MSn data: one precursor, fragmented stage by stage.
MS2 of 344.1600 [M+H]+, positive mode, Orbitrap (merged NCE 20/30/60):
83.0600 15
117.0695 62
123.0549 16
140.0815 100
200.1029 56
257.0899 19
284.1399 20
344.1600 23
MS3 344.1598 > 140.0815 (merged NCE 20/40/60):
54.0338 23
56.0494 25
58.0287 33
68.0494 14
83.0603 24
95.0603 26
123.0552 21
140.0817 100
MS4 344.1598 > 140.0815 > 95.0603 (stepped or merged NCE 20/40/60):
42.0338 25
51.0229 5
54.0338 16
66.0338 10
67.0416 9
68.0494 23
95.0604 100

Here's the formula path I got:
C18H22N3O4+ -(C12H12O3)-> C6H10N3O+ -(CH3NO)-> C5H7N2+
Formula	C18H21N3O4
Smiles	c1[nH]n(C)c(=O)c1CC(NC(=O)C1Cc2ccccc2C1)C(=O)OC
